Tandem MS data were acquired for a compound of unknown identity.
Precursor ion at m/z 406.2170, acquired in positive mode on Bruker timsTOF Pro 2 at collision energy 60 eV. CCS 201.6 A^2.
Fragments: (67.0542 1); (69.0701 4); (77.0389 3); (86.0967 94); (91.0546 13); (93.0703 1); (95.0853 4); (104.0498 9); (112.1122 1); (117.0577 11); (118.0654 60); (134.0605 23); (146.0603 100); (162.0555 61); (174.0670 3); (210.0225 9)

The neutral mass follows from [M+H]+ as 406.2170 - 1.0073 = 405.2097 Da.
A 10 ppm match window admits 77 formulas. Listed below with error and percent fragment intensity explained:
C21H29ClFN5 +0.4 ppm, 100%
C16H26F3N7O2 -0.7 ppm, 98%
C19H25F2N7O +2.1 ppm, 100%
C21H31N3O3S +2.7 ppm, 100%
NOTE: C21H31N3O3S and C21H29ClFN5 tie on coverage -> reporting C21H31N3O3S (+2.7 ppm, RDBE 8)
Reading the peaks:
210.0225 C9H8NO3S+, loss of C12H24N2
146.0603 C9H8NO+, loss of C12H24N2O2S
134.0605 C8H8NO+, loss of C13H24N2O2S
118.0654 C8H8N+, loss of C13H24N2O3S
117.0577 C8H7N+, loss of C13H25N2O3S
91.0546 C7H7+, loss of C14H25N3O3S; benzyl/tropylium
86.0967 C5H12N+, loss of C16H20N2O3S
Matched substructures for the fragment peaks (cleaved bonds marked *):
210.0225 *S(=O)(=O)c1ccc2c(c1)CCC(=O)N2
146.0603 *c1ccc2c(c1)CCC(=O)N2
86.0967 *N1CCCCC1
In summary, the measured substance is O=C1CCc2cc(S(=O)(=O)NCC3(N4CCCCC4)CCCCC3)ccc2N1, of composition C21H31N3O3S.
